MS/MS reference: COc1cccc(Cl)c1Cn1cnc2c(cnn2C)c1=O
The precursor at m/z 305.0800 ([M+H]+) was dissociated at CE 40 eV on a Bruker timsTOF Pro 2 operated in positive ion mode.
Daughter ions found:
{"msms": [[89.0396,6,"C7H5+"],[91.0547,9,"C7H7+"],[98.9995,3,"C5H4Cl+"],[125.0158,100,"C7H6Cl+"],[127.0313,13,"C7H8Cl+"],[153.0218,3],[155.0261,38,"C8H8ClO+"]]}
